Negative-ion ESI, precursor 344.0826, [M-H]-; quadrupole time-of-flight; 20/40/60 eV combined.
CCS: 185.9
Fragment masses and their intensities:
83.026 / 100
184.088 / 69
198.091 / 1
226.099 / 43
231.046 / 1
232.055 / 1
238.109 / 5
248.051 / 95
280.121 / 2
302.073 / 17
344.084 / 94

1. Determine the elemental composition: C15H15N5O3S
2. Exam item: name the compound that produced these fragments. 3-({[3-(2,3-dihydro-1H-inden-5-yl)-1H-1,2,4-triazol-5-yl]sulfonyl}methyl)-5-methyl-1,2,4-oxadiazole
3. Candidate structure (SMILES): Cc1nc(CS(=O)(=O)c2nc(-c3ccc4c(c3)CCC4)n[nH]2)no1
